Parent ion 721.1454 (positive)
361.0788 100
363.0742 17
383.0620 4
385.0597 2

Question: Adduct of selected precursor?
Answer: [2M+H]+
Question: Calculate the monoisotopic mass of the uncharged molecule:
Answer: 360.0699
Question: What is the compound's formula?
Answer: C18H17ClN2O2S
Question: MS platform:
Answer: Bruker timsTOF Pro 2
Question: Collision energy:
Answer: 20 eV
Question: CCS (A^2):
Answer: 248.1
